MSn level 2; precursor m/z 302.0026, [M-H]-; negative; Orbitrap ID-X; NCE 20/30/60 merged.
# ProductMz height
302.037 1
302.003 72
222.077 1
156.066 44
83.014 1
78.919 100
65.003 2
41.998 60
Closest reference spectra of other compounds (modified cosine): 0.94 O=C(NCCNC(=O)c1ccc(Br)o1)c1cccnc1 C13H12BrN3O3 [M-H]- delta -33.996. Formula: C11H14BrNO4. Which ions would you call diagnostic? 78.919 = bromide, 41.998 = cyanate. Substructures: amide, alcohol, furan, aryl bromide. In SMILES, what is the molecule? O=C(NCC1(O)CCOCC1)c1ccc(Br)o1.
